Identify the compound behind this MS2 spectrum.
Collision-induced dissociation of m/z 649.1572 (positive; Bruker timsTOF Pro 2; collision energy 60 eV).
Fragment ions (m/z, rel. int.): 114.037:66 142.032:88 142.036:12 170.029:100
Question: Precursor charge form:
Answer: [2M+H]+
Question: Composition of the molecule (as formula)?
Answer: C12H15F3N2O3S
Question: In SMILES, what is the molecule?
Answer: Cc1sc(=O)n(CC(=O)N2CCC(O)(C(F)(F)F)C2)c1C
